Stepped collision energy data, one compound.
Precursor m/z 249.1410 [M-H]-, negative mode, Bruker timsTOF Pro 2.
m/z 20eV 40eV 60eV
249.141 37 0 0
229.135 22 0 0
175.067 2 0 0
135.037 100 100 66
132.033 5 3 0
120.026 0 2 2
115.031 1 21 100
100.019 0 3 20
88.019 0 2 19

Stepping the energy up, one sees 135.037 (C7H4FN2-) lose its lead to 115.031 (C7H3N2-).
Best-fit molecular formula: C14H19FN2O. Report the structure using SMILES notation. C(O)C(C)CC(CC)Nc1ccc(C#N)cc1F. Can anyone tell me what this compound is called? 3-fluoro-4-[(6-hydroxy-5-methylhexan-3-yl)amino]benzonitrile.
